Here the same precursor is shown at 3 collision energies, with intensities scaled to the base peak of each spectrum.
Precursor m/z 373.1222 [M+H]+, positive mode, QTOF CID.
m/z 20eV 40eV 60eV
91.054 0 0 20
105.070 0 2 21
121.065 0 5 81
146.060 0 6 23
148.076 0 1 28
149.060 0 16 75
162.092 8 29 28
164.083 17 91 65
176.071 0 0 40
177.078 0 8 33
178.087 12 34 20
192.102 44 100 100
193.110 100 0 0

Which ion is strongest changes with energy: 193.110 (C11H15NO2+) at the low end, 192.102 (C11H14NO2+) at the high end.
{"formula": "C19H20N2O4S", "smiles": "COc1cc2c(cc1OC)CN(S(=O)(=O)c1cc(C#N)ccc1C)CC2"}
